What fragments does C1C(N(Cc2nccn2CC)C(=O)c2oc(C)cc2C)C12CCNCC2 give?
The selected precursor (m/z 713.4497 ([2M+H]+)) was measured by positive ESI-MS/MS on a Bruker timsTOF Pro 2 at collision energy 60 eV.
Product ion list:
m/z: 109.076,122.098,123.045,205.134,261.161
I: 999,82,87,81,207
annotation: C6H9N2+,C8H12N+,C7H7O2+,C12H17N2O+,C15H21N2O2+
